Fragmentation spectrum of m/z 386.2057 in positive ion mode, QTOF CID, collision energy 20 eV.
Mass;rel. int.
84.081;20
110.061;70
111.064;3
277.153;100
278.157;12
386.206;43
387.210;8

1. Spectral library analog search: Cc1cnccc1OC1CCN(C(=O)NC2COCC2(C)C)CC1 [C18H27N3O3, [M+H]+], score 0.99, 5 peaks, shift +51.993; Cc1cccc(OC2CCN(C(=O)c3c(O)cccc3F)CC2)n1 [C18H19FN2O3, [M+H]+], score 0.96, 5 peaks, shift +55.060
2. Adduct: [M+H]+
3. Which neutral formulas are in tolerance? C19H26F3N3O2 (+1.8 ppm), C13H31N5O6S (-2.8 ppm), C22H23N7 (-8.0 ppm); 62 CHNOPSFCl formulas within 10 ppm
4. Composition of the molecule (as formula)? C19H26F3N3O2
5. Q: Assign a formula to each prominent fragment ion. 277.153 C13H20F3N2O+; 110.061 C6H8NO+; 84.081 C5H10N+
6. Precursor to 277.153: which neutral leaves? C6H7NO
7. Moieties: urea, pyridine, piperidine, trifluoromethyl
8. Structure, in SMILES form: c1cncc(C)c1OC1CCN(C(=O)NC2CCCC(C(F)(F)F)C2)CC1
